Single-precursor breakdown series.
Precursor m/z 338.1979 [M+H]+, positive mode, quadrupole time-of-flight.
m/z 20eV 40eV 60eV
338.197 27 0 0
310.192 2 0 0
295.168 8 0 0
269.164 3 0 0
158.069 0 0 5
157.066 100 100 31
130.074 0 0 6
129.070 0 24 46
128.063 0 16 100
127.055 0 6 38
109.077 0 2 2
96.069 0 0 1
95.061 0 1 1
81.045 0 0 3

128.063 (C10H8+) becomes the base peak at high energy, while 157.066 (C11H9O+) holds that role at low energy.
Write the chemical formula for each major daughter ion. 157.066 C11H9O+; 129.070 C10H9+; 128.063 C10H8+; 127.055 C10H7+. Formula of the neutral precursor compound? C19H23N5O. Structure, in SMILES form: CN(C)C1CN(C(=O)c2ccc3c(c2)CCC=C3)CC1n1ccnn1.
